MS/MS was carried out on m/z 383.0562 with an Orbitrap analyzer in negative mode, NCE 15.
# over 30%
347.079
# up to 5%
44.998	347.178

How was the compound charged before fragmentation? [M+Cl]-
Candidate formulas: C13H15F3N4O2S (0.0 ppm), C14H21Cl2F3O2 (-0.8 ppm), C12H19F3O6S (+3.9 ppm); 51 CHNOPSFCl formulas within 5 ppm
Predicted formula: C13H15F3N4O2S
Substructure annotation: sulfonamide, pyridine, pyrazole, trifluoromethyl
Predicted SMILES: Cn1nc(C(F)(F)F)cc1S(=O)(=O)NCCCc1ccccn1
